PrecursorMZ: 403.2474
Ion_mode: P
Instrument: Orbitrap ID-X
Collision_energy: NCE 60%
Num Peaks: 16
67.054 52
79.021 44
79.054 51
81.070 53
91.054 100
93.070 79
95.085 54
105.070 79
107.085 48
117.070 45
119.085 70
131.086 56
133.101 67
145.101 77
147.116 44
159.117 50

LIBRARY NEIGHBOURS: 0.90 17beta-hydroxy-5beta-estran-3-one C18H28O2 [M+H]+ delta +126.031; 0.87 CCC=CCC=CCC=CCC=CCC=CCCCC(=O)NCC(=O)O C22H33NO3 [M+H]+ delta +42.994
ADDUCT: [M+H]+
FORMULA: C24H34O5
FRAGMENTS: 145.101 C11H13+, 133.101 C10H13+, 131.086 C10H11+, 119.085 C9H11+, 105.070 C8H9+, 95.085 C7H11+, 93.070 C7H9+, 91.054 C7H7+
NP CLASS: Terpenoids > Steroids > Bufadienolides
GROUPS: alcohol, steroid-type tetracycle
SMILES: CC12CCC3C(CCC4CC(O)CCC43CO)C1(O)CCC2c1ccc(=O)oc1
NAME: 19-Hydroxybufalin
MAIN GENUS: Duttaphrynus
